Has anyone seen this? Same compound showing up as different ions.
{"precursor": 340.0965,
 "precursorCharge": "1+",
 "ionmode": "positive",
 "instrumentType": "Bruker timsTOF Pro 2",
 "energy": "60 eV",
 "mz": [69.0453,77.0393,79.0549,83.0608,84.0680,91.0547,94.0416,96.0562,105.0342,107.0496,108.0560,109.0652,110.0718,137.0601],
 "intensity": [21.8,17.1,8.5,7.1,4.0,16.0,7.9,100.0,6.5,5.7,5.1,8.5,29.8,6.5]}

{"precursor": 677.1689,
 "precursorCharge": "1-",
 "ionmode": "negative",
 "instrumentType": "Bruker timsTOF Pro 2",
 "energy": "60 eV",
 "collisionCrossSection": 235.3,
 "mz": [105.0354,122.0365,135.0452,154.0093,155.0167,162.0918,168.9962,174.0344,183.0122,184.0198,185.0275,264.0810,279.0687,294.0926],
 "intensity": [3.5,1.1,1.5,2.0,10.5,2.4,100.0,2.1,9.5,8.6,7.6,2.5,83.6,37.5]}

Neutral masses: 339.0892 from 340.0965 as [M+H]+; 339.0881 from 677.1689 as [2M-H]-.
Q: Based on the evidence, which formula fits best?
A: C14H17N3O5S
Q: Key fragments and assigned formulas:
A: from the [2M-H]- precursor, 183.0122 C8H7O3S-; 168.9962 C7H5O3S-; 155.0167 C7H7O2S-; 105.0354 C7H5O-
Q: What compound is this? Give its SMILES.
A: CCn1cc(NS(=O)(=O)c2ccc(OC)c(CC(=O)O)c2)cn1
